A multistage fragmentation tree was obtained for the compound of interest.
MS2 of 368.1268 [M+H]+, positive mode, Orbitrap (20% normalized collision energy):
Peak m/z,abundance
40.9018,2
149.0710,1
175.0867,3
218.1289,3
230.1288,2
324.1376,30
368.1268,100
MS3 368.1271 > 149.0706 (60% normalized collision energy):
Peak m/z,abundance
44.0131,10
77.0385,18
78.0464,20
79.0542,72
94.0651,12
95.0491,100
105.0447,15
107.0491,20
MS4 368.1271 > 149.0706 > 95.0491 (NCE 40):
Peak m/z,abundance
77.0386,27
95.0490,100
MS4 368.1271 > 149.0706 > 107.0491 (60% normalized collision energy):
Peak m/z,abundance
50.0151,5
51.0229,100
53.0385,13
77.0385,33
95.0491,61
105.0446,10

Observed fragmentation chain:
C16H22N3O5S+ -(C8H13NO4S)-> C8H9N2O+ -(C2H2N2)-> C6H7O+
C16H22N3O5S+ -(C8H13NO4S)-> C8H9N2O+ -(CH2N2)-> C7H7O+
Question: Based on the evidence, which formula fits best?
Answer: C16H21N3O5S
Question: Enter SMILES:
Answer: Cc1ccc2oc(N3CCN(CCS(=O)(=O)CC(=O)O)CC3)nc2c1
